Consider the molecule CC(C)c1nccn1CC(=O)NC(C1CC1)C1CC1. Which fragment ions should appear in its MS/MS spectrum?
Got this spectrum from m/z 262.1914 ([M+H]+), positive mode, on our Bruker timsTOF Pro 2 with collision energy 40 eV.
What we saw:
67.054 7 C5H7+
69.045 8 C3H5N2+
77.039 3 C6H5+
81.045 3 C4H5N2+
93.070 3 C7H9+
95.061 10 C5H7N2+
95.086 5 C7H11+
96.068 33 C5H8N2+
108.068 2 C6H8N2+
109.076 18 C6H9N2+
111.092 96 C6H11N2+
123.092 7 C7H11N2+
126.067 12 C5H8N3O+
138.067 4
151.087 13 C8H11N2O+
152.085 3
153.090 9 C7H11N3O+
168.114 100 C8H14N3O+
180.113 3 C9H14N3O+
262.192 3 C15H24N3O+
